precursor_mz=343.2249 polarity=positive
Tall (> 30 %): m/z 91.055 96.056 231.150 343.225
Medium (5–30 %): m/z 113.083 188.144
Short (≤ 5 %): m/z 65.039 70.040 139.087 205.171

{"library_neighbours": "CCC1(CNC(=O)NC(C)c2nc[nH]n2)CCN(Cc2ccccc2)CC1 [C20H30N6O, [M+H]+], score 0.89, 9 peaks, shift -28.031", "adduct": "[M+H]+", "formula": "C18H26N6O", "diagnostic_ions": "91.055 = benzyl/tropylium", "groups": "tertiary amine, urea, benzene ring, piperidine", "smiles": "CC(NC(=O)NCC1CCN(Cc2ccccc2)CC1)c1nc[nH]n1", "instrument": "Bruker timsTOF Pro 2", "collision_energy": "20/40/60 eV combined", "ccs": "183.7"}
